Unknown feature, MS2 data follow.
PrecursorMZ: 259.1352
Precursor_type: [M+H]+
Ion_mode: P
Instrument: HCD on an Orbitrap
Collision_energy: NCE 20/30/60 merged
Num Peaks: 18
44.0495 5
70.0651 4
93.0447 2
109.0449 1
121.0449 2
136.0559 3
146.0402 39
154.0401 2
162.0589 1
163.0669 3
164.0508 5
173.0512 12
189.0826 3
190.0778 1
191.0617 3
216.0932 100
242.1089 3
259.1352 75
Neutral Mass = 258.1281
Formula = C14H15FN4
Smiles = c1(-c2ccc(F)cc2)cncc(N2CCNCC2)n1
Name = 2-(4-fluorophenyl)-6-(piperazin-1-yl)pyrazine
